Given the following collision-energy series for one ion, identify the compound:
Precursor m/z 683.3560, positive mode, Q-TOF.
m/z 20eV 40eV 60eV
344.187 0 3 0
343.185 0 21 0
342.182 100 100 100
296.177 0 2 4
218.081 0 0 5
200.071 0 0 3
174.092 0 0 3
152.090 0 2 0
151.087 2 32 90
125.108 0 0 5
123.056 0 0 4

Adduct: [2M+H]+
Fragments: 342.182 C19H24N3O3+; 151.087 C8H11N2O+
Formula: C19H23N3O3
Smiles: CCn1nc(C)c(C(=O)N2CCC(C(=O)O)(c3ccccc3)C2)c1C
